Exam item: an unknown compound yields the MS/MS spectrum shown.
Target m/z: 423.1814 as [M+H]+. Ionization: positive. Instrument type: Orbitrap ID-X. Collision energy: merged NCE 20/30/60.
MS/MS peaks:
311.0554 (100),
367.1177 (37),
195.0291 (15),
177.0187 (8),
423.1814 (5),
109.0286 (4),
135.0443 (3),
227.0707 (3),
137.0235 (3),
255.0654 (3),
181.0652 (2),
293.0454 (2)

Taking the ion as [M+H]+, the neutral mass is 423.1814 - 1.0073 = 422.1741 Da.
Only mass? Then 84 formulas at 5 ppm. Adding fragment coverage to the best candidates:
C21H23ClN8 +1.7 ppm, 65%
C16H28F2N6OS2 +1.7 ppm, 74%
C13H24ClF5N8 +2.0 ppm, 78%
C17H28ClFN4O5 +2.1 ppm, 68%
C25H26O6 +2.8 ppm, 100%
Annotation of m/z 109.0286 as C6H5O2+ requires C25H26O6; C13H24ClF5N8 cannot supply it.
Best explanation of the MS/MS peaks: C25H26O6 (+2.8 ppm, RDBE 13).
Reading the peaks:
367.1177 C21H19O6+, loss of butene (C4H8)
311.0554 C17H11O6+, loss of C8H16
109.0286 C6H5O2+, loss of C19H22O4
Structural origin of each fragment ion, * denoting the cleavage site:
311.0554 *Cc1c(O)c(C*)c2occ(-c3ccc(O)c(O)c3)c(=O)c2c1O
109.0286 *c1ccc(O)c(O)c1
Hit: 6,8-Diprenylorobol, C25H26O6, c12c(O)c(CC=C(C)C)c(O)c(CC=C(C)C)c1occ(-c1ccc(O)c(O)c1)c2=O
